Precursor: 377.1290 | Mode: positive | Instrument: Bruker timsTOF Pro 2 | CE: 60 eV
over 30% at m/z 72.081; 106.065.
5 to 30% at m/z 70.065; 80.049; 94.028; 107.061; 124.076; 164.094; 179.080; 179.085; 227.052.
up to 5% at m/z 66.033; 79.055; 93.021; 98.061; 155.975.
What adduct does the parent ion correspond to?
[M+H]+
Exact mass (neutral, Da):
376.1205
Assign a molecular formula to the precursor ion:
C17H21N4O4S+
Top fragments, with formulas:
164.094 C9H12N2O+; 107.061 C6H7N2+; 106.065 C7H8N+; 94.028 C5H4NO+; 80.049 C5H6N+; 72.081 C4H10N+; 70.065 C4H8N+; 66.033 C4H4N+
Can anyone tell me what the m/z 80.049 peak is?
C5H6N+
Neutral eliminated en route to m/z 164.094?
C8H9N2O3S
Fingerprint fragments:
70.065 = pyrrolinium (proline/pyrrolidine immonium)
Elemental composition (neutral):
C17H20N4O4S
Total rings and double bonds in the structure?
10
What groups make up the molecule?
amide; aniline nitrogen; sulfonamide; benzene ring; pyrrolidine
SMILES:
NC(=O)Cc1ccc(NS(=O)(=O)c2c[nH]c(C(=O)N3CCCC3)c2)cc1
